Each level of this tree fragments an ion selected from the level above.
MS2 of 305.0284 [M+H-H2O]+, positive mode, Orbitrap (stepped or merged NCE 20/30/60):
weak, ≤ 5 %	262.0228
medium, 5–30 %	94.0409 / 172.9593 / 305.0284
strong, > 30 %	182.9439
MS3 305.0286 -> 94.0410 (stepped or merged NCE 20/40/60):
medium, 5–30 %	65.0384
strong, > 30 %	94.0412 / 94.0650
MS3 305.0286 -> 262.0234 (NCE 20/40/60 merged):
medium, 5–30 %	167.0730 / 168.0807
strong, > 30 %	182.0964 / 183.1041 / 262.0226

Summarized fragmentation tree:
C14H14BrN2O+ -(C8H8BrN2)-> C6H6O+
C14H14BrN2O+ -(CHNO)-> C13H13BrN+
1. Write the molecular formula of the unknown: C14H15BrN2O2
2. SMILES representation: Cn1cccc1C(O)CNC(=O)c1ccccc1Br
